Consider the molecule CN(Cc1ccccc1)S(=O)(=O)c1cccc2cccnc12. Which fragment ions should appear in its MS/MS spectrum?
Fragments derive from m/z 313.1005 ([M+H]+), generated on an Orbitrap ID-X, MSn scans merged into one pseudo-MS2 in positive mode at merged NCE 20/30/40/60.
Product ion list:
51.0229;6
63.0228;5
65.0385;46
91.0540;100 C7H7+
313.1007;21 C17H17N2O2S+
